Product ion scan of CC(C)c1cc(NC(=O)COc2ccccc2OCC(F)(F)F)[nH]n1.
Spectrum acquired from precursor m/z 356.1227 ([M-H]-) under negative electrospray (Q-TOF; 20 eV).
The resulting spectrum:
164.084 | 104; 191.033 | 394 "C8H6F3O2-"; 228.115 | 63; 256.110 | 380; 258.106 | 315; 278.112 | 75 "C14H14F2N3O-"; 296.104 | 80 "C16H14N3O3-"; 298.118 | 614 "C14H15F3N3O-"; 336.118 | 152 "C16H16F2N3O3-"; 356.124 | 1000 "C16H17F3N3O3-"
